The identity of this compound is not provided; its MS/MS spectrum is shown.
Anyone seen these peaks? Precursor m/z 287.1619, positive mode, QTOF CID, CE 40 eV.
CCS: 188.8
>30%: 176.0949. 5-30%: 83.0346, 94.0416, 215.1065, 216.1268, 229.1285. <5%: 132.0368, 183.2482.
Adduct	[M+H]+
Formula	C14H18N6O
Smiles	CC1NC(=O)CCC1Nc1nccn2c(C3CC3)nnc12
